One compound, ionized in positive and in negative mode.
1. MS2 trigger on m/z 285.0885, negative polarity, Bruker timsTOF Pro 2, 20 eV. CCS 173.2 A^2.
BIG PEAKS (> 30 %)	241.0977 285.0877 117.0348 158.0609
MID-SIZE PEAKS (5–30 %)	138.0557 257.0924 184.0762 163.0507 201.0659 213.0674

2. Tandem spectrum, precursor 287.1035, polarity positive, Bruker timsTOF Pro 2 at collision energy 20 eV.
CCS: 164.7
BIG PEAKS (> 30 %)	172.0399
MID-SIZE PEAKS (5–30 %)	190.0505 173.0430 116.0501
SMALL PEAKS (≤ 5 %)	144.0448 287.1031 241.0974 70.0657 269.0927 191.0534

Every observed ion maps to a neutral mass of 286.0958 from 285.0885 as [M-H]-; 286.0962 from 287.1035 as [M+H]+.
- Best-fit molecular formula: C15H14N2O4
- Can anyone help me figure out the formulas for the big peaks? from the [M-H]- precursor, 257.0924 C14H13N2O3-; 241.0977 C14H13N2O2-; 213.0674 C12H9N2O2-; 201.0659 C11H9N2O2-; 163.0507 C8H7N2O2-
- Structure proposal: O=C(O)CN(C(=O)c1coc(-c2ccccc2)n1)C1CC1
